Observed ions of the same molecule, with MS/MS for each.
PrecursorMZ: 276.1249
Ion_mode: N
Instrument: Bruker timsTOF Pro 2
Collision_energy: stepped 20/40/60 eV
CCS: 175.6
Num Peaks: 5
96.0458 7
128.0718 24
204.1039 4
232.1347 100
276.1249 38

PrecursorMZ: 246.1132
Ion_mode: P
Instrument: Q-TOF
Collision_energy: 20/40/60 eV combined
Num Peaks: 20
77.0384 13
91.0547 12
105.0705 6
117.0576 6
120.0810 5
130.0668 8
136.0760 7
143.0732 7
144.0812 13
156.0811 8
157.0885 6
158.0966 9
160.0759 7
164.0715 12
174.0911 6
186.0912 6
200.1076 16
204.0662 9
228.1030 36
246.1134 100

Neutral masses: 277.1322 from 276.1249 as [M-H]-, 277.1321 from 246.1132 as [M+H-CH3OH]+.
1. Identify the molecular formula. C15H19NO4
2. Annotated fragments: from the [M+H-CH3OH]+ precursor, 228.1030 C14H14NO2+, 200.1076 C13H14NO+, 144.0812 C10H10N+, 91.0547 C7H7+, 77.0384 C6H5+
3. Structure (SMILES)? COC1(C(=O)Nc2cc(C(=O)O)c(C)cc2C)CCC1
